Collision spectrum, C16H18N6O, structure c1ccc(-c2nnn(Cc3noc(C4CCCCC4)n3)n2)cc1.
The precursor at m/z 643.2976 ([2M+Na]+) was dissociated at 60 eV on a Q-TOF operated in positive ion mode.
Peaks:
104.050 351
131.061 999
174.090 125
305.137 179
Ion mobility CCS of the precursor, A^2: 249.5
